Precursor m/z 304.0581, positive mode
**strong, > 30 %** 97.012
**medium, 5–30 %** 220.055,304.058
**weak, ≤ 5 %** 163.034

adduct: [M+H]+
neutral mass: 303.0500
formula: C14H13N3OS2
precursor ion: C14H14N3OS2+
fragments: 220.055 C10H10N3OS+, 163.034 C8H7N2S+, 97.012 C5H5S+
smiles: O=C(Cn1ccc(-c2ccsc2)n1)NCc1cccs1
instrument: Bruker timsTOF Pro 2
collision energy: 20 eV
ccs: 173.2
